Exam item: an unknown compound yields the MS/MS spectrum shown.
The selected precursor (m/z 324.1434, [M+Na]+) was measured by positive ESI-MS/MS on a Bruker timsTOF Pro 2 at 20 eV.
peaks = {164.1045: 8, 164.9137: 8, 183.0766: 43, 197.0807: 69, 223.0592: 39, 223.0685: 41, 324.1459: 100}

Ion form [M+Na]+; neutral M computed as 324.1434 - 22.9892 = 301.1542.
Formula: C15H19N5O2, +1.0 ppm, RDBE 9 (one of 23 candidates at 10 ppm).
Observed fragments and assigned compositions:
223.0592 C10H8N4NaO+, loss of C5H11NO
197.0807 C9H10N4Na+, loss of C6H9NO2
Best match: 3-[3-methyl-1-(pyridin-2-yl)-1H-pyrazol-5-yl]-1-[(oxolan-2-yl)methyl]urea (C15H19N5O2), SMILES C1COC(CNC(=O)Nc2cc(C)nn2-c2ccccn2)C1
